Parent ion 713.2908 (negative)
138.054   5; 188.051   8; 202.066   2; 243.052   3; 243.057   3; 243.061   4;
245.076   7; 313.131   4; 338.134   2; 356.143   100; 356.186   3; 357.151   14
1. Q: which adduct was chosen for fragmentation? [2M-H]-
2. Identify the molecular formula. C19H20FN3O3
3. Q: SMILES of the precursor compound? O=C1CCCCC(C(=O)NCc2ccnc(Oc3ccc(F)cc3)c2)N1
4. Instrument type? Bruker timsTOF Pro 2
5. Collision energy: 60 eV
6. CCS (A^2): 266.1
